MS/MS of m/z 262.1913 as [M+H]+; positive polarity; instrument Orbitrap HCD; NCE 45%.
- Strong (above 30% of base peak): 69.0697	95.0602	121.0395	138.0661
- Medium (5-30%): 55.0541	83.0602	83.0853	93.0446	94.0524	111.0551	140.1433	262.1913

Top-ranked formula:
C15H23N3O
Q: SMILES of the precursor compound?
CCC(NC(=O)Cc1cncnc1)C1CCCCC1
